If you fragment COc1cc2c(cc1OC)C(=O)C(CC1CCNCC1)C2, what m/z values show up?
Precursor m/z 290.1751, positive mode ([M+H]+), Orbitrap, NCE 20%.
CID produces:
peak,M/Z,Relative,Ion
1,290.1749,100,C17H24NO3+
2,272.1645,13,C17H22NO2+
3,273.1486,8,C17H21O3+
4,261.1484,4,C16H21O3+
5,82.0649,4,C5H8N+
6,189.0909,4,C12H13O2+
